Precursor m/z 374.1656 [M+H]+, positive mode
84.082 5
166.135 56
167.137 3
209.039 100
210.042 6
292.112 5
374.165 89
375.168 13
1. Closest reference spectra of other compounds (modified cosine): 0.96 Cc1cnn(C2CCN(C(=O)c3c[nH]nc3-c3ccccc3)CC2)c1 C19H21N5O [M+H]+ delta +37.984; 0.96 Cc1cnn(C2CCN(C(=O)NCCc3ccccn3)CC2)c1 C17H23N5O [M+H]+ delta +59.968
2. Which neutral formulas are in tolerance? C13H18F3N9O (-0.9 ppm), C18H23N5O2S (+2.9 ppm), C11H23F3N7O2P (-5.3 ppm), C10H22F3N9OS (-9.9 ppm); 75 CHNOPSFCl formulas within 10 ppm
3. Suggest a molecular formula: C18H23N5O2S
4. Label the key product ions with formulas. 292.112 C14H18N3O2S+, 166.135 C9H16N3+, 84.082 C5H10N+
5. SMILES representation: Cc1cnn(C2CCCN(C(=O)Cc3csc(N4CCCC4=O)n3)C2)c1
6. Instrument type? Bruker timsTOF Pro 2
7. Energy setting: 20 eV
8. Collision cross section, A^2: 186.6
